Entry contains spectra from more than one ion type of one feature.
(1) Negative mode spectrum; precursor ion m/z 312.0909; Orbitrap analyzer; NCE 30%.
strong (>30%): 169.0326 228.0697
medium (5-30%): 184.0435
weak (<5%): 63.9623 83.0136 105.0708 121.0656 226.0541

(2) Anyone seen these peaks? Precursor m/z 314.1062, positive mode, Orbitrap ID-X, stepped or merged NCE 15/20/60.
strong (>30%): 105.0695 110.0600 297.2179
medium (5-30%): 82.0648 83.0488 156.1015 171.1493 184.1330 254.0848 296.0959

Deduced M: 313.0982 from 312.0909 as [M-H]-, 313.0989 from 314.1062 as [M+H]+.
Formula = C14H19NO5S
Fragments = from the [M+H]+ precursor, 254.0848 C12H16NO3S+; 110.0600 C6H8NO+; 105.0695 C8H9+; 83.0488 C5H7O+; 82.0648 C5H8N+
Smiles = Cc1ccc(S(=O)(=O)N2CCOC(CC(=O)O)C2)cc1C
